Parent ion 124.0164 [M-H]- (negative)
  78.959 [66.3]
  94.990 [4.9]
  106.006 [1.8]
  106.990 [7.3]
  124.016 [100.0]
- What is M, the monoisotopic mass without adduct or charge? 125.0242
- Deduce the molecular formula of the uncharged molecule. C2H8NO3P
- Product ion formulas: 106.990 C2H4O3P-, 94.990 CH4O3P-, 78.959 O3P-
- What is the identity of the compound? (2-Aminoethyl)phosphonic acid
- Which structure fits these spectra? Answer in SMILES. NCCP(=O)(O)O
- Which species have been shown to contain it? Homo sapiens, Euphausia superba
- Instrument: Orbitrap ID-X
- CE: NCE 20%
